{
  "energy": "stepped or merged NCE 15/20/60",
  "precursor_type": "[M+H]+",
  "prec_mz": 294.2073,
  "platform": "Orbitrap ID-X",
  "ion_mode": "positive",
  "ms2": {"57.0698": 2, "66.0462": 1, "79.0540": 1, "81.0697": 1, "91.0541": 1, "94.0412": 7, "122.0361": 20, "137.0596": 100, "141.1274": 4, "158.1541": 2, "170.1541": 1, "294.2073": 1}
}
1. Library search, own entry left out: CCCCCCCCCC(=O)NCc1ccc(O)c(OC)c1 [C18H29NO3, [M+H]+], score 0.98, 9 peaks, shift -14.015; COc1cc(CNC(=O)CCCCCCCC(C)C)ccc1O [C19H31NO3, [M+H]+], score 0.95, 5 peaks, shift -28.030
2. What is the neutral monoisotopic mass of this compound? 293.1991
3. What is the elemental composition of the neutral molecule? C17H27NO3
4. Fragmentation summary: 141.1274 C9H17O+, 137.0596 C8H9O2+, 122.0361 C7H6O2+, 94.0412 C6H6O+
5. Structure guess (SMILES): C(NC(=O)CCCCCCCC)c1ccc(O)c(OC)c1
6. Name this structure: Nonivamide
7. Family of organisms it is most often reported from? Solanaceae
